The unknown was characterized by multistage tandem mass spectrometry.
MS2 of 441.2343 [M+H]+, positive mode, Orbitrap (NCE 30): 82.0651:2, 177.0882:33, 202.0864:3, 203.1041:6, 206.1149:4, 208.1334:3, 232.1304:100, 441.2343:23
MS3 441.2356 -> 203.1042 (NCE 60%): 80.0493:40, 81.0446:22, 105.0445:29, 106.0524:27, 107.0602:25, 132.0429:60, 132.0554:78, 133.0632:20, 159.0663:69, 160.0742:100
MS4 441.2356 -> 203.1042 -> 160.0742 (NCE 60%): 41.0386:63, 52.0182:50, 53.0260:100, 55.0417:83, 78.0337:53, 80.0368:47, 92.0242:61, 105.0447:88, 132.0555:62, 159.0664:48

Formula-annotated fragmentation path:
C21H29N8O3+ -(C12H18N2O3)-> C9H11N6+ -(CH3N2)-> C8H8N4+
Formula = C21H28N8O3
Smiles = COc1ccc(CCNC(=O)CN2CCN(c3ncnc4c3nnn4C)CC2)cc1OC
